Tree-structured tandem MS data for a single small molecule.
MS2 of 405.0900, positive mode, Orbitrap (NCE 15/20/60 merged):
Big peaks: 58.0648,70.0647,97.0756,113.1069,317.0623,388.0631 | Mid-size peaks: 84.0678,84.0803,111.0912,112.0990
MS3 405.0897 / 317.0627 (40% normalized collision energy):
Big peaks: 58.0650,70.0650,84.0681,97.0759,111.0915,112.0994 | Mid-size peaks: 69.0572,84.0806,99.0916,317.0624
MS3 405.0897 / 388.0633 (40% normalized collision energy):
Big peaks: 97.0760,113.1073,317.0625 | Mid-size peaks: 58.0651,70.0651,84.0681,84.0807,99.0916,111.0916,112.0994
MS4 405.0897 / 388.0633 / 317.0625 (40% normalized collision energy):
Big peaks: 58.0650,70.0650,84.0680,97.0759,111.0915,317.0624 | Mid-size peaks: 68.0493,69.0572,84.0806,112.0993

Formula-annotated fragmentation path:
C14H21N4O6S2+, minus C2H4N2O2 gives C12H17N2O4S2+
C14H21N4O6S2+, minus H3N gives C14H18N3O6S2+, minus C2HNO2 gives C12H17N2O4S2+
Q: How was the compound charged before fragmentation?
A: [M+H]+
Q: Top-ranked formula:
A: C14H20N4O6S2
Q: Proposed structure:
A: CC(C(=O)NC(N)=O)N1CCN(S(=O)(=O)c2cc(C(=O)OC)cs2)CC1
